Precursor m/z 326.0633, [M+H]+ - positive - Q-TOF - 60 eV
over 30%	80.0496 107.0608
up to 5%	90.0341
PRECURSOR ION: C13H16N3O3S2+
FORMULA: C13H15N3O3S2
RDBE: 8
SMILES: CCc1ccc(S(=O)(=O)Nc2ccc(NC(N)=O)cc2)s1
NAME: [4-(5-ethylthiophene-2-sulfonamido)phenyl]urea
